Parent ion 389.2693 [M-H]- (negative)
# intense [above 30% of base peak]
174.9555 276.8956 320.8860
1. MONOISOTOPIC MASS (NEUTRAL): 390.2770
2. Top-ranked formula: C24H38O4
3. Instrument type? Orbitrap ID-X
4. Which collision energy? 15% (normalized)
